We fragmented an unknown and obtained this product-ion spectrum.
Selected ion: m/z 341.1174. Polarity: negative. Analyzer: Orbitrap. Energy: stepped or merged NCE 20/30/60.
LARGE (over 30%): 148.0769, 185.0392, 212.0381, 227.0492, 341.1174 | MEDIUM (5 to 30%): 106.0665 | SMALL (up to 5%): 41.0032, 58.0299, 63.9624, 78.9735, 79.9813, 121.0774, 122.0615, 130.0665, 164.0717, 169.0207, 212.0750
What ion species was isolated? [M-H]-. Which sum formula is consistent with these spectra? C15H22N2O5S. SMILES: CC(=O)Nc1cc(S(=O)(=O)NC(CC(C)C)C(=O)O)ccc1C.
